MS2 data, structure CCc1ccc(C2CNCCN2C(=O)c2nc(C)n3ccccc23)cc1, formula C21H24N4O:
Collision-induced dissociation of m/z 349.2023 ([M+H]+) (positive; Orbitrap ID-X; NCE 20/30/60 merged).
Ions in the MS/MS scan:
TALL | 202.0975 [C11H12N3O+], 159.0552 [C9H7N2O+]
MEDIUM | 349.2022 [C21H25N4O+], 158.0712 [C9H8N3+], 131.0603 [C8H7N2+]
SHORT | 105.0446, 74.0963
